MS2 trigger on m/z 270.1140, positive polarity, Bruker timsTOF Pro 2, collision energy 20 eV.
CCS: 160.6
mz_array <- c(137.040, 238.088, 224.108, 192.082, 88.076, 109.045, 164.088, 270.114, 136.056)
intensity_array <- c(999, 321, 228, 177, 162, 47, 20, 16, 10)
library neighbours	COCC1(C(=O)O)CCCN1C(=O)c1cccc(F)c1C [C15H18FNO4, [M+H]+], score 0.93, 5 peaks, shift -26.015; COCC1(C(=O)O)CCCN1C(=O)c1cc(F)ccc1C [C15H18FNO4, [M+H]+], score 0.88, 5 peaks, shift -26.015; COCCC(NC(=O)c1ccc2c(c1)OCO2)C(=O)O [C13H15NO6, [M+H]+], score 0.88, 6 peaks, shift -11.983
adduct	[M+H]+
formula	C13H16FNO4
fragments	238.088 C12H13FNO3+; 224.108 C12H15FNO2+; 137.040 C8H6FO+
groups	carboxylic acid; amide; methoxy; benzene ring; aryl fluoride
smiles	Fc1cc(C)cc(C(=O)NC(C)(COC)C(=O)O)c1
